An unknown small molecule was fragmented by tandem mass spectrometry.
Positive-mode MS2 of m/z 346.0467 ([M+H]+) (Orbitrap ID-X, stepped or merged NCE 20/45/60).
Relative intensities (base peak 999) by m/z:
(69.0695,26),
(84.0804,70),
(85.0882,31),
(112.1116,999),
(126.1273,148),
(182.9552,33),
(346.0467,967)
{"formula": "C14H20BrNO2S", "smiles": "CC(CS(=O)(=O)c1ccc(Br)cc1)N1CCCCC1"}
